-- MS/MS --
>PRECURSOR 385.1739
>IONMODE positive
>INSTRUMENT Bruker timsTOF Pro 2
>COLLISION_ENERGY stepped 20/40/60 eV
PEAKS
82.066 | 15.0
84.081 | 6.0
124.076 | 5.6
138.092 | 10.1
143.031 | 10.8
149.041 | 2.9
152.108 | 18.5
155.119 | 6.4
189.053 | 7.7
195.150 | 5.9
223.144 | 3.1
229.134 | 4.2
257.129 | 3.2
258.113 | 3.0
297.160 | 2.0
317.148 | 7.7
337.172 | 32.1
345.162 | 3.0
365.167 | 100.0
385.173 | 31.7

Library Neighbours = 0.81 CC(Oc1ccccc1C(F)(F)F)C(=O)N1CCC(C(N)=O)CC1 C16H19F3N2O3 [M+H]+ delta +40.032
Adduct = [M+H]+
Candidate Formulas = C19H23F3N2O3 (+1.4 ppm), C15H30FN2O4PS (+4.8 ppm), C20H30FO2PS (-5.7 ppm); 93 CHNOPSFCl formulas within 10 ppm
Formula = C19H23F3N2O3
Groups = amide; benzene ring; piperidine; trifluoromethyl
Smiles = c1cccc(OC(C)C(=O)N2CCC(NC(=O)C3CC3)CC2)c1C(F)(F)F
